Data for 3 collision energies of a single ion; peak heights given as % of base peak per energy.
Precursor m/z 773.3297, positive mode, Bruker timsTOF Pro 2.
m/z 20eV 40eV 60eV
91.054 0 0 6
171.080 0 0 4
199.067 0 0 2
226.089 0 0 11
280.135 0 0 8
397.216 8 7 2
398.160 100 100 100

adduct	[2M+Na]+
formula	C21H21N5O2
smiles	c1cc2cc(OC)ccc2cc1CNC(=O)c1cn(C)nc1-c1cnn(C)c1
